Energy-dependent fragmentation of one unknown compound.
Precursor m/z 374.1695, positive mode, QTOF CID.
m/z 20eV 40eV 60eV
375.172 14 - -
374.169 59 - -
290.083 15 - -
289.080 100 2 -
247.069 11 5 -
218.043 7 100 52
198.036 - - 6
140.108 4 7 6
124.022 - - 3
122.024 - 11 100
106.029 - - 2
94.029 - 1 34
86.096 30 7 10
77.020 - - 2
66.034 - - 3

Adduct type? [M+H]+
Q: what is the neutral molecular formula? C17H22F3N3O3
Compound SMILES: CC(Oc1ncccc1C(=O)NCCC(=O)N1CCCCC1)C(F)(F)F
